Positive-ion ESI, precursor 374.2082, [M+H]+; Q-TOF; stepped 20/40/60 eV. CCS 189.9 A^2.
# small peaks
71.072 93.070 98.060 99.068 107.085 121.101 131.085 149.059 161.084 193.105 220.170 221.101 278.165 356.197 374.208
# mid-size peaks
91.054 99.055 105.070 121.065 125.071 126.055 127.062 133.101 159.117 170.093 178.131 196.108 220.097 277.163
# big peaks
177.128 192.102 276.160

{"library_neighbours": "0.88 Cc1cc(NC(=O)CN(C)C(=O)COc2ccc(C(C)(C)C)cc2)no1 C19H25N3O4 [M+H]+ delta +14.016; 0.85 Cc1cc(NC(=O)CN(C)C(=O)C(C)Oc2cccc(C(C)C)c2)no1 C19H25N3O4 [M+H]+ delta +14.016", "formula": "C20H27N3O4", "precursor_ion": "C20H28N3O4+", "fragments": "276.160 C16H22NO3+, 192.102 C11H14NO2+, 177.128 C12H17O+", "smiles": "Cc1cc(NC(=O)CN(C)C(=O)C(C)Oc2ccc(C(C)(C)C)cc2)no1"}
